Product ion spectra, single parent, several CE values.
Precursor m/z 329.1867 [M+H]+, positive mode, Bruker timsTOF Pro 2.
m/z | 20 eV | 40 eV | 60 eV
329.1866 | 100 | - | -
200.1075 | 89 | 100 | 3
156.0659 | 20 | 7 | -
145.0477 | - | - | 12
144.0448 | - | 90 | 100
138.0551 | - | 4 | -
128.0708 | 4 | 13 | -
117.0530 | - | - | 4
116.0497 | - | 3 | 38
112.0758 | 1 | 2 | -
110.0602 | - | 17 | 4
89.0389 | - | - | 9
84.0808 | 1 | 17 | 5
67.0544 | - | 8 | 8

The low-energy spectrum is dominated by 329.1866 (C19H25N2O3+), the high-energy spectrum by 144.0448 (C9H6NO+).
1. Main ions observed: 200.1075 C13H14NO+, 156.0659 C7H10NO3+, 144.0448 C9H6NO+, 128.0708 C6H10NO2+, 116.0497 C8H6N+, 110.0602 C6H8NO+, 84.0808 C5H10N+
2. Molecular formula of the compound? C19H24N2O3
3. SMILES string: CC(C)Cn1cc(C(=O)N2CCC(C(=O)O)CC2)c2ccccc21
4. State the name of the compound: 1-[1-(2-methylpropyl)-1H-indole-3-carbonyl]piperidine-4-carboxylic acid
